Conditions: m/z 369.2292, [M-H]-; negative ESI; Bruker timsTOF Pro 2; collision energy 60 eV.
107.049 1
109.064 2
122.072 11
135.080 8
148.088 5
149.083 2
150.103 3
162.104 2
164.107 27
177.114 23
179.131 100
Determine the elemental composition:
C21H30N4O2
Note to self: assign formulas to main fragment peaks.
179.131 C9H15N4-, 177.114 C9H13N4-, 164.107 C10H14NO-, 148.088 C8H10N3-, 135.080 C9H11O-, 122.072 C6H8N3-
Annotated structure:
CCc1nc(C2CCN(C(=O)Cc3ccc(OCC(C)C)cc3)CC2)n[nH]1
